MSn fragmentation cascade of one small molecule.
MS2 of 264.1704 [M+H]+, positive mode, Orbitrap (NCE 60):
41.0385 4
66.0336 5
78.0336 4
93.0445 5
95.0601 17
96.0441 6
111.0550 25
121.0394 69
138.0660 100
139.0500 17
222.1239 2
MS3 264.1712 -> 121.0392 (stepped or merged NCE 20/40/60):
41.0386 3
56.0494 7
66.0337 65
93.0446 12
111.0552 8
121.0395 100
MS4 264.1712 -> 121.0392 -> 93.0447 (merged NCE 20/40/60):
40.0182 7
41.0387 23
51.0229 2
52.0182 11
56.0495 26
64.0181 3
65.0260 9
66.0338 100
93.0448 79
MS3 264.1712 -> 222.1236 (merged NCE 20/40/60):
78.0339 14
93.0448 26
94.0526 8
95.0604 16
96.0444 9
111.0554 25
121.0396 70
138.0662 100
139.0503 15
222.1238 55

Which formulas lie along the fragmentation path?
C14H22N3O2+ -(C8H17NO)-> C6H5N2O+ -(CO)-> C5H5N2+
C14H22N3O2+ -(C3H6)-> C11H16N3O2+
formula	C14H21N3O2
smiles	CC(C)Nc1ccc(C(=O)NC2(C)CCOC2)cn1
